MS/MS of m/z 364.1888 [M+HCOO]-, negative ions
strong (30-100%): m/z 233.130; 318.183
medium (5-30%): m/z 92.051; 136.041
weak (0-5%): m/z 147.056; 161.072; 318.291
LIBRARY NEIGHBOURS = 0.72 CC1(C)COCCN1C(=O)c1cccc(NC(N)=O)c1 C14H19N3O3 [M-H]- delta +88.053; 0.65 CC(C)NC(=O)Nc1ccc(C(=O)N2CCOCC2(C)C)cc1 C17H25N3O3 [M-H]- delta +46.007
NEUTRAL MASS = 319.1896
FORMULA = C17H25N3O3
NEUTRAL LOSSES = CH2O2 (formic acid from the adduct) to 318.183
SMILES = CC(C)NC(=O)Nc1cccc(C(=O)N2CCOCC2(C)C)c1
INSTRUMENT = Bruker timsTOF Pro 2
COLLISION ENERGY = stepped 20/40/60 eV
CCS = 192.3
